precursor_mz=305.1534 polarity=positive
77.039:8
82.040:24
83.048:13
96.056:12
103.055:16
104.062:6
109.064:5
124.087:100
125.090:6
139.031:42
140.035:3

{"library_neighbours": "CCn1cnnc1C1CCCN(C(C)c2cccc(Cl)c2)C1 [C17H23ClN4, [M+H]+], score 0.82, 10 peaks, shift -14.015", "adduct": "[M+H]+", "formula": "C16H21ClN4", "precursor_ion": "C16H22ClN4+", "smiles": "Cc1ccc(CNC(C)c2nnc3n2CCCC3)cc1Cl", "name": "[(3-chloro-4-methylphenyl)methyl](1-{5H,6H,7H,8H-[1,2,4]triazolo[4,3-a]pyridin-3-yl}ethyl)amine", "instrument": "Bruker timsTOF Pro 2", "collision_energy": "60 eV", "ccs": "163.2"}
